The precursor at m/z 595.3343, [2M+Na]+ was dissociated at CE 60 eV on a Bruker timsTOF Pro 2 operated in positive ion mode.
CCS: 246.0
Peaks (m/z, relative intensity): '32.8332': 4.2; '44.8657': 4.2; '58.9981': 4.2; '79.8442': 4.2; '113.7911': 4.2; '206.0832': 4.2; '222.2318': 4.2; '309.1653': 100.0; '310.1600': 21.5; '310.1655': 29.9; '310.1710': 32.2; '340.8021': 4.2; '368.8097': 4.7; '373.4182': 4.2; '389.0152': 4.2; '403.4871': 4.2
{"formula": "C14H26N2O2S", "groups": "urea, thioether", "smiles": "CSC1CCC(NC(=O)NCCC2CCCCO2)C1"}
